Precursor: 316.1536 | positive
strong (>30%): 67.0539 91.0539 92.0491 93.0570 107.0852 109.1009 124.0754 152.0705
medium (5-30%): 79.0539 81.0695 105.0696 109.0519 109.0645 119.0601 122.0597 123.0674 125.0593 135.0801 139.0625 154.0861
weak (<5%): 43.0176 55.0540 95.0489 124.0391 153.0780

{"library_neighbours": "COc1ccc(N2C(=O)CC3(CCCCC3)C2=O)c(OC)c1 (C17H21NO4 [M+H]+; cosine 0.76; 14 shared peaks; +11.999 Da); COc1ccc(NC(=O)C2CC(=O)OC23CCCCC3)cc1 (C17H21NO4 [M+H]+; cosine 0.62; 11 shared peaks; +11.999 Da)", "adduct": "[M+H]+", "neutral_mass": "315.1471", "formula": "C18H21NO4", "precursor_ion": "C18H22NO4+", "fragments": "152.0705 C8H10NO2+; 124.0754 C7H10NO+; 109.1009 C8H13+; 107.0852 C8H11+; 67.0539 C5H7+", "smiles": "CC1=C(C)CC2C(=O)N(c3ccc(OC)cc3OC)C(=O)C2C1", "instrument": "Orbitrap ID-X", "collision_energy": "NCE 60"}
